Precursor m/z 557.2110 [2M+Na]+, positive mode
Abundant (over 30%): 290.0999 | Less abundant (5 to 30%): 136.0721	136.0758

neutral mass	267.1107
formula	C13H17NO5
smiles	COCC1(C(=O)O)CCCN1C(=O)c1occc1C
instrument	Bruker timsTOF Pro 2
collision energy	20/40/60 eV combined
ccs	220.2
